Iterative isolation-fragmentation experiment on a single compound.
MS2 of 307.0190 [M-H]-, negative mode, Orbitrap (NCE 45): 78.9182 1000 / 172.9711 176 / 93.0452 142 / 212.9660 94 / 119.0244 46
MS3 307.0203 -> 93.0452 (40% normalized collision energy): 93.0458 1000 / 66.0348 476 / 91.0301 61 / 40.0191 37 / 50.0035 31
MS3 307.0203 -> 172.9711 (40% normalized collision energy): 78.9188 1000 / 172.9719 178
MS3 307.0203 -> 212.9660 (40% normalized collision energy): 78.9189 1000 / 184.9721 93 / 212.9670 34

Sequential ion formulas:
C12H12BrN4O- -(C7H7BrN2O)-> C5H5N2-
C12H12BrN4O- -(C7H6N2O)-> C5H6BrN2-
C12H12BrN4O- -(C5H6N2)-> C7H6BrN2O-
1. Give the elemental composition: C12H13BrN4O
2. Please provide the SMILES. n1(CC(=O)Nc2cccnc2)nc(C)c(Br)c1C
